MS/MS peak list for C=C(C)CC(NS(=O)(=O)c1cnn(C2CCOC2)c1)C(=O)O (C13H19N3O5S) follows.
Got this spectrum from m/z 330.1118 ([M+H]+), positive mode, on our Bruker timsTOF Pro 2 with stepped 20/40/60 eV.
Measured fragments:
Mz = [201.033, 218.060, 330.113, 130.991, 274.050, 113.060, 95.050, 284.107, 84.081, 219.045, 148.018, 244.075]
abundance = [100, 86, 23, 22, 16, 13, 6, 4, 3, 3, 3, 2]
CCS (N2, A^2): 175.3
